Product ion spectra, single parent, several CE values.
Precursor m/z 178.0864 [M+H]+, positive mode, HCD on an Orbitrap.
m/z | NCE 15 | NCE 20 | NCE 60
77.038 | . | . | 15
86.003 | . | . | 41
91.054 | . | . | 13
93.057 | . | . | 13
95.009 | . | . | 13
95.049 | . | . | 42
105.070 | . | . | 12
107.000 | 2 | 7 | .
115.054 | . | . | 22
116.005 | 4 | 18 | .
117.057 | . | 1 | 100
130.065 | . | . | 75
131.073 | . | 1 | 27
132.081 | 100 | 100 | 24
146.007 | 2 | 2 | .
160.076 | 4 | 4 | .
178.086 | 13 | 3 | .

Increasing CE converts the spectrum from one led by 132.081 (C9H10N+) to one led by 117.057 (C8H7N+).
fragments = 132.081 C9H10N+, 131.073 C9H9N+, 130.065 C9H8N+, 117.057 C8H7N+, 115.054 C9H7+, 93.057 C6H7N+, 77.038 C6H5+
formula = C10H11NO2
smiles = O=C(O)C1(Nc2ccccc2)CC1
